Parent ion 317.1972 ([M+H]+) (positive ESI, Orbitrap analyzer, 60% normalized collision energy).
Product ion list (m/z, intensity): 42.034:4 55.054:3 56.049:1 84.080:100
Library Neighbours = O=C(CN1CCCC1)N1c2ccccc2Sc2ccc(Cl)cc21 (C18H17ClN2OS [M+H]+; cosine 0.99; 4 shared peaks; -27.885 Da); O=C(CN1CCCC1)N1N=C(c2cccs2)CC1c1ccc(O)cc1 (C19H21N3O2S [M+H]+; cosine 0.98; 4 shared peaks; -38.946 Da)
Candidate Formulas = C17H24N4O2 (0.0 ppm), C14H28ClF3N2 (+1.9 ppm), C12H27F3N4S (-2.9 ppm), C16H28O6 (+4.2 ppm); 12 CHNOPSFCl formulas within 5 ppm
Formula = C17H24N4O2
Smiles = Cc1cccc(C(=O)N2CCN(C(=O)CN3CCCC3)CC2)n1
